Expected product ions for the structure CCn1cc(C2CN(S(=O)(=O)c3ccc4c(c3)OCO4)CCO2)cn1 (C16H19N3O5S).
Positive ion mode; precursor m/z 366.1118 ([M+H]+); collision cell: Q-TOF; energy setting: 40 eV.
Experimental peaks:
[109.076,16]; [121.029,81]; [123.092,14]; [125.072,13]; [137.024,28]; [150.103,100]; [181.122,52]; [184.991,33]
CCS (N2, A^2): 183.8
